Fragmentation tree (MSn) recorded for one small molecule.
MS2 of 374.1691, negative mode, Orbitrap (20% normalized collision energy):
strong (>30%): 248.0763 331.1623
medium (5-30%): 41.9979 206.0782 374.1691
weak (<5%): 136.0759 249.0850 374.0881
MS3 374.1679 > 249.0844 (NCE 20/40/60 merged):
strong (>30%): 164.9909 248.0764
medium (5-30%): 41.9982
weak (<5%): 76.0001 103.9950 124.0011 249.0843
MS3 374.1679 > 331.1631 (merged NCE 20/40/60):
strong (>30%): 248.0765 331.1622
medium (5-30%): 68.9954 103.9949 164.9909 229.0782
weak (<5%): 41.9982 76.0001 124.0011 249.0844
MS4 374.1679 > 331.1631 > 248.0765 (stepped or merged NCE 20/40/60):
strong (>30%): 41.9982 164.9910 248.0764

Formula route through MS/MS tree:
C17H23F3N3O3- -(CHNO)-> C16H22F3N2O2-
- What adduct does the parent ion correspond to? [M-H]-
- Which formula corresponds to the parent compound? C17H24F3N3O3
- Class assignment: Carboxylic acids and derivatives / Amino acids, peptides, and analogues
- What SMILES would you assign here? O=C(NC1(C(F)(F)F)NC(=O)N(C2CCCCC2)C1=O)C1CCCCC1
